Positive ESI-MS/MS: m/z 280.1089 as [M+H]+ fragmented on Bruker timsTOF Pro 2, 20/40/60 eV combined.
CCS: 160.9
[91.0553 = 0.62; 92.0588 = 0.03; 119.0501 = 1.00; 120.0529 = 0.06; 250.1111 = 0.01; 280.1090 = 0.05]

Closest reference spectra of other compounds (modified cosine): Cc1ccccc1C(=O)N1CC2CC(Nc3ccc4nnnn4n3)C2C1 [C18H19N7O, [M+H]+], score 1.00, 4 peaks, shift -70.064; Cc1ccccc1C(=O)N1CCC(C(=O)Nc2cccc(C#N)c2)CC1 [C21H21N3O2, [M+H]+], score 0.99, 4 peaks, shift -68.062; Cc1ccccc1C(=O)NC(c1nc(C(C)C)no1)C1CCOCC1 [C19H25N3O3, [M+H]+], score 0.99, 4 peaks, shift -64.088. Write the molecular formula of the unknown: C16H13N3O2. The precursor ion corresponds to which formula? C16H14N3O2+. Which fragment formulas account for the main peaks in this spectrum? 119.0501 C8H7O+, 91.0553 C7H7+. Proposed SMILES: Cc1ccccc1C(=O)Nc1nonc1-c1ccccc1. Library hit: 2-methyl-N-(4-phenyl-1,2,5-oxadiazol-3-yl)benzamide.
